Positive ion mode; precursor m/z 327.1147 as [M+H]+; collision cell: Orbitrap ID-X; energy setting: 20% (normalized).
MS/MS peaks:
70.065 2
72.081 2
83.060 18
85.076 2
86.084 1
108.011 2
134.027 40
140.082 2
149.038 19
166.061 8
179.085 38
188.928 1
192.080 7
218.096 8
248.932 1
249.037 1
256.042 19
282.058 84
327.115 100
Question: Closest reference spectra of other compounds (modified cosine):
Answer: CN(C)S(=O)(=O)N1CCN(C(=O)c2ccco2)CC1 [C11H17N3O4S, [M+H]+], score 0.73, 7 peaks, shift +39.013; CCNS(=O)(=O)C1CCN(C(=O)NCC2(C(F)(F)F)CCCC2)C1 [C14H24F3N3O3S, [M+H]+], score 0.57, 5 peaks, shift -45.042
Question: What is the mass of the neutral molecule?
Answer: 326.1082
Question: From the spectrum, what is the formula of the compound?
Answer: C10H22N4O4S2
Question: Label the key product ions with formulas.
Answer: 282.058 C8H16N3O4S2+, 179.085 C6H15N2O2S+, 134.027 C4H8NO2S+
Question: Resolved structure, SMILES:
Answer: CN(C)S(=O)(=O)N1CCN(S(=O)(=O)N2CCCC2)CC1
